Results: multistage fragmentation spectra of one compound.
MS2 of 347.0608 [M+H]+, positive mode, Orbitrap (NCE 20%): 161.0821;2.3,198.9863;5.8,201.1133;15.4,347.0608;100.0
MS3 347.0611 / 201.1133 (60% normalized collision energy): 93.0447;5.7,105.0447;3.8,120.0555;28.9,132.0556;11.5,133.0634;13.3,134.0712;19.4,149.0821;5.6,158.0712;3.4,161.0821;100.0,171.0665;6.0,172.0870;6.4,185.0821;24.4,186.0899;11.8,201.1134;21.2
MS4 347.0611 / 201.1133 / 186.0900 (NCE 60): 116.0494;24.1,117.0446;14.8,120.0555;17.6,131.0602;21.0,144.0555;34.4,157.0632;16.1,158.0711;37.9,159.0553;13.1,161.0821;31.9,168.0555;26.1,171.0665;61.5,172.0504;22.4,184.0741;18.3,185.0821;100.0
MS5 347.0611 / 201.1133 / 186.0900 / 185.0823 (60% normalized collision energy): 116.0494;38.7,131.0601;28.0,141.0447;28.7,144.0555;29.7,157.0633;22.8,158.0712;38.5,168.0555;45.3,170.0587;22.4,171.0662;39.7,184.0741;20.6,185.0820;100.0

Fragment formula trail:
C14H16BrN6+, minus C3H3BrN2 gives C11H13N4+, minus CH3 gives C10H10N4+, minus H gives C10H9N4+
What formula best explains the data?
C14H15BrN6
What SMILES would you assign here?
c1(N2CC(Cn3cc(Br)cn3)C2)nc2cccnc2n1C
